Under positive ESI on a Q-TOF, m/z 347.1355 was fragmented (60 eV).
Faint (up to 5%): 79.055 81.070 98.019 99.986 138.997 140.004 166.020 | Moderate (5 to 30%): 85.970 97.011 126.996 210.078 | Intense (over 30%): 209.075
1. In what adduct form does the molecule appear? [M+H]+
2. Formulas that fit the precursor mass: C11H21F3N4O3S (-1.2 ppm), C14H20F2N4O2S (+2.1 ppm), C10H19N8O4P (+4.4 ppm), C20H18N4S (+8.7 ppm); 80 CHNOPSFCl formulas within 10 ppm
3. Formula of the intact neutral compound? C14H20F2N4O2S
4. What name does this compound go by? 2-{[(5-cyclohexyl-1,3-thiazol-2-yl)carbamoyl]amino}-N-(2,2-difluoroethyl)acetamide
5. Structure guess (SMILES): O=C(CNC(=O)Nc1ncc(C2CCCCC2)s1)NCC(F)F
